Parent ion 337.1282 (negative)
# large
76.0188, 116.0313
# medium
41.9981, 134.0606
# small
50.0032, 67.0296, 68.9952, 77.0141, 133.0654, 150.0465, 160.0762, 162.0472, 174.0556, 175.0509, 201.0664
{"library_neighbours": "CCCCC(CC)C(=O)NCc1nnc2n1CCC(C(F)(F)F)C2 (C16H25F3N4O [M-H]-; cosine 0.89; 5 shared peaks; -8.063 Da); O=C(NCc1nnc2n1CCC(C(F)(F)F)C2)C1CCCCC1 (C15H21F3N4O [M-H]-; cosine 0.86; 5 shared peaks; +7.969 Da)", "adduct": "[M-H]-", "candidate_formulas": "C16H17F3N4O (+0.1 ppm), C12H23ClN4O5 (-0.7 ppm), C13H23F5O2S (+4.7 ppm); 30 CHNOPSFCl formulas within 5 ppm", "formula": "C16H17F3N4O", "fragments": "134.0606 C8H8NO-; 41.9981 CNO-", "rdbe": "9", "smiles": "Cc1cccc(C(=O)NCc2nnc3n2CCC(C(F)(F)F)C3)c1", "instrument": "Orbitrap ID-X", "collision_energy": "60% (normalized)"}
